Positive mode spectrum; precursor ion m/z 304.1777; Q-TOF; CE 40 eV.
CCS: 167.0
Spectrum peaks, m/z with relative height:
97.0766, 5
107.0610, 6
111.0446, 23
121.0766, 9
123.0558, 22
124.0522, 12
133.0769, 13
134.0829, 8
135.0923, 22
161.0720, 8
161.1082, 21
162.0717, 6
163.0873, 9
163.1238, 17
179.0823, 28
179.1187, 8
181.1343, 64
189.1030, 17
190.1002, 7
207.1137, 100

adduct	[M+H]+
neutral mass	303.1695
formula	C15H21N5O2
fragments	207.1137 C11H15N2O2+; 181.1343 C10H17N2O+; 179.0823 C9H11N2O2+
smiles	CCn1ccnc1C1OCCCC1C(=O)Nc1ccn(C)n1
name	(2R,3R)-2-(1-ethyl-1H-imidazol-2-yl)-N-(1-methyl-1H-pyrazol-3-yl)oxane-3-carboxamide
